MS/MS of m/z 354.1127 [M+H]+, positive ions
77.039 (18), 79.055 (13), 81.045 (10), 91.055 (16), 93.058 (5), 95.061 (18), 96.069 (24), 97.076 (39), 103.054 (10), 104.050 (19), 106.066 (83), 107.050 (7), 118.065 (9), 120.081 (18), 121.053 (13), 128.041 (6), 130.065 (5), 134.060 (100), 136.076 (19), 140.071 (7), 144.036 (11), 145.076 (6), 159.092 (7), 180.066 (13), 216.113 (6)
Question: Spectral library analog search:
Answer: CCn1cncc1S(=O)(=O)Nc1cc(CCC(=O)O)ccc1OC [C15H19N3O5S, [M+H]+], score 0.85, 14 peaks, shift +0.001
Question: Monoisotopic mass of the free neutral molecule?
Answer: 353.1045
Question: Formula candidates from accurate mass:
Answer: C15H16F5NO3 (+1.1 ppm), C15H19N3O5S (+2.5 ppm), C18H15F4NO2 (+4.3 ppm), C14H22Cl2FN3O2 (-5.3 ppm), C10H23ClF2N3O4P (-8.1 ppm); 92 CHNOPSFCl formulas within 10 ppm
Question: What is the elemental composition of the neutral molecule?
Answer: C15H19N3O5S
Question: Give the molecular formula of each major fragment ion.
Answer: 134.060 C8H8NO+; 106.066 C7H8N+; 97.076 C5H9N2+
Question: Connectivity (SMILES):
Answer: COc1ccc(CCC(=O)O)cc1NS(=O)(=O)c1cnc(C)n1C
Question: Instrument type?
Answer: Bruker timsTOF Pro 2
Question: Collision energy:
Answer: 60 eV
Question: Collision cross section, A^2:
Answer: 172.6
